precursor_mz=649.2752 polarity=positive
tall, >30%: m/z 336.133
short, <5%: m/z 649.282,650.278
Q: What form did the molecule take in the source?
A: [2M+Na]+
Q: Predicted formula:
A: C17H19N3O3
Q: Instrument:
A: Bruker timsTOF Pro 2
Q: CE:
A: 20 eV
Q: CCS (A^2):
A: 248.1
